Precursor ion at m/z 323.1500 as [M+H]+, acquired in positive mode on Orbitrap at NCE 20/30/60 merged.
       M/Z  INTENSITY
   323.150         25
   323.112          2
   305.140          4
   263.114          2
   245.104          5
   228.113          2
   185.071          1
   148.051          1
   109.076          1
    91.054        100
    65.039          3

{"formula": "C18H18N4O2", "fragments": "305.140 C18H17N4O+; 245.104 C12H13N4O2+; 91.054 C7H7+", "diagnostic_ions": "91.054 = benzyl/tropylium", "smiles": "O=C1CC(Cn2ccn3nccc3c2=O)CN1Cc1ccccc1"}
